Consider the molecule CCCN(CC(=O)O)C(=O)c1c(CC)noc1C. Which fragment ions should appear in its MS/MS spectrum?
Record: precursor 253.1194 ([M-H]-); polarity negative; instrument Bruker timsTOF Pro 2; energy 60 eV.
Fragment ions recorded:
65.9972:9 (C3NO-),81.0218:11 (C4H3NO-),82.0289:10 (C4H4NO-),94.0293:100 (C5H4NO-),95.0250:4,108.0095:10 (C5H2NO2-),109.0164:9 (C5H3NO2-),119.0253:4,122.0239:6 (C6H4NO2-),136.0408:20 (C7H6NO2-),137.0348:5 (C6H5N2O2-)
